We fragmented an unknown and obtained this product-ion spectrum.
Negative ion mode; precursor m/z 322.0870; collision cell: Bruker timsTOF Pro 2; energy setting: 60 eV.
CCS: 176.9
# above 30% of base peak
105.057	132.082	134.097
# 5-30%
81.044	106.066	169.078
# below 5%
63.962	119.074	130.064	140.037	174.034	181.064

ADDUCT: [M-H]-
PRECURSOR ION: C14H16N3O4S-
FORMULA: C14H17N3O4S
GROUPS: carboxylic acid; aniline nitrogen; sulfonamide; benzene ring; pyrazole
SMILES: CN(c1cccc(CCC(=O)O)c1)S(=O)(=O)c1ccn(C)n1
